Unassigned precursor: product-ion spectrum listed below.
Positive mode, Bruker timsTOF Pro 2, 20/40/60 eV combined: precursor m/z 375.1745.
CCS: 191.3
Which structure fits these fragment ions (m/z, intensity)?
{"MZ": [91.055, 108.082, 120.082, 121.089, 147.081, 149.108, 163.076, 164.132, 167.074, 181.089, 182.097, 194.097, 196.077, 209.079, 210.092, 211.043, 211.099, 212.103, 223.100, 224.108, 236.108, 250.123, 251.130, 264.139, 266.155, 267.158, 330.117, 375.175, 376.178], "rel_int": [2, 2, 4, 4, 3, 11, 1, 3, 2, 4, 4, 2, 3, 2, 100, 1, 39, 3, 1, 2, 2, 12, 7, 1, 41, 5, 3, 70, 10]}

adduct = [M+H]+
formula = C20H26N2O3S
smiles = Cc1ccc(NS(=O)(=O)c2ccc3c(c2)CC(C)(C)O3)c(CN(C)C)c1
name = N-{2-[(dimethylamino)methyl]-4-methylphenyl}-2,2-dimethyl-2,3-dihydro-1-benzofuran-5-sulfonamide
